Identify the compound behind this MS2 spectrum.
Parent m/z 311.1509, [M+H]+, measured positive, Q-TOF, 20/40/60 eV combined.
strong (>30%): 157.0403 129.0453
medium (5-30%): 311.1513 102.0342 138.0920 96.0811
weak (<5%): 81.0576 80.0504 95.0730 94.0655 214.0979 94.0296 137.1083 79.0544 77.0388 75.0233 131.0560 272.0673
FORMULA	C17H18N4O2
GROUPS	amide, benzene ring
SMILES	Cc1noc(C)c1C(C)CNC(=O)c1ccc2nccnc2c1
